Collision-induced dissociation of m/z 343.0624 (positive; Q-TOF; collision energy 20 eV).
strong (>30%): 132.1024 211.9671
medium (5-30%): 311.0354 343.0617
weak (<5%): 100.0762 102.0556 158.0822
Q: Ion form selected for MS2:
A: [M+H]+
Q: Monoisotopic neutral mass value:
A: 342.0538
Q: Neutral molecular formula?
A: C15H16Cl2N2O3
Q: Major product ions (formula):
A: 311.0354 C14H13Cl2N2O2+, 211.9671 C9H4Cl2NO+, 132.1024 C6H14NO2+
Q: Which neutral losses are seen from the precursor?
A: CH4O (methanol) to 311.0354
Q: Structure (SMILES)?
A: COCC1CN(C(=O)c2[nH]c3ccc(Cl)cc3c2Cl)CCO1
Q: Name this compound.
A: 3,5-dichloro-2-[2-(methoxymethyl)morpholine-4-carbonyl]-1H-indole
